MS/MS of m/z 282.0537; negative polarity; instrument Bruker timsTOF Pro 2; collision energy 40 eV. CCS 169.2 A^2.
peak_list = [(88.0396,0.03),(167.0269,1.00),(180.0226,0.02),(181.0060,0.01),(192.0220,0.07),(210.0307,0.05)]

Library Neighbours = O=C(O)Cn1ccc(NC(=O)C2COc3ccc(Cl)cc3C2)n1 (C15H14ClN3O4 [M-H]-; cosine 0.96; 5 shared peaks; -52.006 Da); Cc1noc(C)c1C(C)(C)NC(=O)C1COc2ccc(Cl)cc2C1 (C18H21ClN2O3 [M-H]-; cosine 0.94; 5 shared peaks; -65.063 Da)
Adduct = [M-H]-
Neutral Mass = 283.0611
Candidate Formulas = C13H14ClNO4 (-0.6 ppm), C6H13F4N3O3S (-1.4 ppm), C9H12F3N3O2S (+2.6 ppm), C11H19ClFNS2 (-7.7 ppm); 36 CHNOPSFCl formulas within 10 ppm
Formula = C13H14ClNO4
Fragments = 210.0307 C10H9ClNO2-, 192.0220 C10H7ClNO-, 167.0269 C9H8ClO-
Smiles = O=C(O)CCNC(=O)C1COc2ccc(Cl)cc2C1
